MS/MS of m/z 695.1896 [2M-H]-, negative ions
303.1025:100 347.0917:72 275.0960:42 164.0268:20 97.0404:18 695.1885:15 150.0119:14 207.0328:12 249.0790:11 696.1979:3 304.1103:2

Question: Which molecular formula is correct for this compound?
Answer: C16H17ClN4O3
Question: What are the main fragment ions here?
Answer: 347.0917 C16H16ClN4O3-; 164.0268 C9H7ClN-; 150.0119 C8H5ClN-
Question: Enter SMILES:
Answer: O=C(Cn1cc(C(=O)O)nn1)NC1(c2cccc(Cl)c2)CCCC1
Question: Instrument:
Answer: Bruker timsTOF Pro 2
Question: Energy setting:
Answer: stepped 20/40/60 eV
Question: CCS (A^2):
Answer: 253.8
